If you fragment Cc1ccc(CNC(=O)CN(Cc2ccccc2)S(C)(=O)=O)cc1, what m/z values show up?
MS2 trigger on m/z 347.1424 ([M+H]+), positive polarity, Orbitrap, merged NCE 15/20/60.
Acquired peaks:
strong (>30%): 91.0539 105.0696 195.1167
medium (5-30%): 69.0444 117.0696 165.0327
weak (<5%): 115.0539 120.0805 153.0326 165.0696 180.0932 347.1426
